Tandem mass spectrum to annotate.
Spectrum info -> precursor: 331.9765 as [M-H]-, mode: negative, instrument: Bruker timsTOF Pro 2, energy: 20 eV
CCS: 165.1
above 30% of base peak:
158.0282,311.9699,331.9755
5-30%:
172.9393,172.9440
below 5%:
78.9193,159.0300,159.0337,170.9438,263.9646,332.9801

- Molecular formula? C12H13BrFNO2S
- Structure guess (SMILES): O=C(NCC1(O)CCSC1)c1cc(Br)ccc1F
- Which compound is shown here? 5-bromo-2-fluoro-N-[(3-hydroxythiolan-3-yl)methyl]benzamide
